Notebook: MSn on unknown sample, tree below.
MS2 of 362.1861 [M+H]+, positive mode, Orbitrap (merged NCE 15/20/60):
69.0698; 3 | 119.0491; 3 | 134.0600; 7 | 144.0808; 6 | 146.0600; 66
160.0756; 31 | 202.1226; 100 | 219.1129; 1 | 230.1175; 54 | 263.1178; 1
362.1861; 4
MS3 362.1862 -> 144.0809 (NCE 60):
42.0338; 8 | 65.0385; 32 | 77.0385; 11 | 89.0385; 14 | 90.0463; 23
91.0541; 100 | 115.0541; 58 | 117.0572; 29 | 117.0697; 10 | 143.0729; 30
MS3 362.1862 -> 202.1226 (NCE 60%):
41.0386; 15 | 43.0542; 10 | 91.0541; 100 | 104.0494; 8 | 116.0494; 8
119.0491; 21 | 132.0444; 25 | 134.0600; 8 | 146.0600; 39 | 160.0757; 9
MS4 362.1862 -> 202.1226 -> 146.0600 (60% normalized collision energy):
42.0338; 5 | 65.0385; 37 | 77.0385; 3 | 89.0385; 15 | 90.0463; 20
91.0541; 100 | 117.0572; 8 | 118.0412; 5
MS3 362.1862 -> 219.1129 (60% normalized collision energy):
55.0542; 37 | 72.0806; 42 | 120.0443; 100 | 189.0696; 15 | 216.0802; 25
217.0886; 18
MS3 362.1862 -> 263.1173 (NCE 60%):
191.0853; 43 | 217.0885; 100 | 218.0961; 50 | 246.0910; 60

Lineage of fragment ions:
C22H24N3O2+ -(C12H14N2O2)-> C10H10N+
C22H24N3O2+ -(C9H8N2O)-> C13H16NO+ -(C4H8)-> C9H8NO+
Q: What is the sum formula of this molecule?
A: C22H23N3O2
Q: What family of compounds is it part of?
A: Amino acids, peptides, and analogues
Q: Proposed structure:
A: CC(C)CC(C(=O)Nc1cccc2[nH]ccc12)N1Cc2ccccc2C1=O
